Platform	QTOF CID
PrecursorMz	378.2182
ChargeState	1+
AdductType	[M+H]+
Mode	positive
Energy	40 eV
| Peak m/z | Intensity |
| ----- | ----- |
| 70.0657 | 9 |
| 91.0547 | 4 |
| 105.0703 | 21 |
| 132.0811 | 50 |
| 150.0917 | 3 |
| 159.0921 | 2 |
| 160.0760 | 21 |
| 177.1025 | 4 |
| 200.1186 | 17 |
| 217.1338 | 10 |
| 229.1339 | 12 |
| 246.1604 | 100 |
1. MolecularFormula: C23H27N3O2
2. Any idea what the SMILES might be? O=C(NC1CCN(C(=O)CCc2ccccc2)C1)c1ccc2c(n1)CCCC2
